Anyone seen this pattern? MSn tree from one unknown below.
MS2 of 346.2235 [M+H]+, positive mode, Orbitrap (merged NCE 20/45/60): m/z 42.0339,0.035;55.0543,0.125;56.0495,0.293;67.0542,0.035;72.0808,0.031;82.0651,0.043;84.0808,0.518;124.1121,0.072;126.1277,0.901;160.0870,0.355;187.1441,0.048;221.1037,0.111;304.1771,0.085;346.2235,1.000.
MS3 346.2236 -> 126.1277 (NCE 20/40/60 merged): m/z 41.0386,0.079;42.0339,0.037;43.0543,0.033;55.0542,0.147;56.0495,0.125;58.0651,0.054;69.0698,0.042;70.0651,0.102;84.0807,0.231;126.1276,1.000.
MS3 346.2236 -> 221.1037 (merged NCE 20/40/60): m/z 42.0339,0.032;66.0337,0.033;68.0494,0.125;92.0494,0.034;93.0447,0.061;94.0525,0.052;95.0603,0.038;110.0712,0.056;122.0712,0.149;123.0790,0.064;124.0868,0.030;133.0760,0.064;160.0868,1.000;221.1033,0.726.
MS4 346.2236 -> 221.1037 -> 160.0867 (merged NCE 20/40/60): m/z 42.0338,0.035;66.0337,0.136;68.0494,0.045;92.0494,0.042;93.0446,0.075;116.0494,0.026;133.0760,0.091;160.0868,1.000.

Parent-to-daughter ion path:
C18H28N5O2+ -(C10H12N4O2)-> C8H16N+
C18H28N5O2+ -(C8H15N)-> C10H13N4O2+ -(CH3NO2)-> C9H10N3+
1. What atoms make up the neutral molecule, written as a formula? C18H27N5O2
2. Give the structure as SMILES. C1C2C(CN1c1cc(C)ncn1)OC(=O)N2C1CCN(C(C)C)CC1
